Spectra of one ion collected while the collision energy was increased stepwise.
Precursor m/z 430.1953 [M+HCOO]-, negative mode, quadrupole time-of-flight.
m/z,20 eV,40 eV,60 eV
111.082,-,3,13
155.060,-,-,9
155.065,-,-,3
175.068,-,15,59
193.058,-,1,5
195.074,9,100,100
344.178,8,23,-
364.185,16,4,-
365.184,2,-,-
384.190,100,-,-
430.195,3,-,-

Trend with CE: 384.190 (C19H25F3N3O2-) dominant early, 195.074 (C10H9F2N2-) dominant late.
1. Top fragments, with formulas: 384.190 C19H25F3N3O2-, 344.178 C19H23FN3O2-, 195.074 C10H9F2N2-, 175.068 C10H8FN2-, 111.082 C7H11O-
2. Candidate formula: C19H26F3N3O2
3. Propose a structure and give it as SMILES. Cc1nc2c(c(C(F)(F)F)n1)CC(C(=O)NCC1(CO)CCCCC1)CC2
